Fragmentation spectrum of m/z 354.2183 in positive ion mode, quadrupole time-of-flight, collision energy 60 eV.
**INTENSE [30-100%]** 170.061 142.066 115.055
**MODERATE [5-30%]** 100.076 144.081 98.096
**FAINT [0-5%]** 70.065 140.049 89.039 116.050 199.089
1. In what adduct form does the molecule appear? [M+H]+
2. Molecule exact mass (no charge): 353.2103
3. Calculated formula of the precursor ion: C21H28N3O2+
4. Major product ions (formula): 170.061 C11H8NO+; 142.066 C10H8N+; 100.076 C5H10NO+
5. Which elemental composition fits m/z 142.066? C10H8N+
6. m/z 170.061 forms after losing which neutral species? C10H20N2O
7. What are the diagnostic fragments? 100.076 = methylene-morpholinium
8. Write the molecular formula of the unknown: C21H27N3O2
9. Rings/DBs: 10
10. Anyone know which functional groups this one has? amide; tertiary amine; benzene ring; pyridine; piperidine; morpholine
11. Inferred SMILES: O=C(Cc1cnc2ccccc2c1)N1CCCC(CN2CCOCC2)C1
